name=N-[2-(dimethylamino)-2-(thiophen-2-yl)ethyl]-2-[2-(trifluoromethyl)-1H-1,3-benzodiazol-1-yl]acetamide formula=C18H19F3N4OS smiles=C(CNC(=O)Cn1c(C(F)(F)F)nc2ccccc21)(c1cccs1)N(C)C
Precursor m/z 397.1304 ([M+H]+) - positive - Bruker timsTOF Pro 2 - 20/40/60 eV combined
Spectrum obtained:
97.0113 ... 26, 109.0111 ... 4, 111.0269 ... 3, 123.0268 ... 15, 124.0233 ... 5, 129.0453 ... 8, 137.0061 ... 3, 138.0377 ... 9, 154.0125 ... 5, 166.0324 ... 6, 167.0417 ... 6, 179.0420 ... 6, 187.0483 ... 7, 199.0483 ... 33, 264.0598 ... 11, 284.0655 ... 3, 292.0549 ... 5, 332.0671 ... 10, 352.0744 ... 100, 397.1314 ... 4
Ion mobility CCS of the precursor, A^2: 187.0
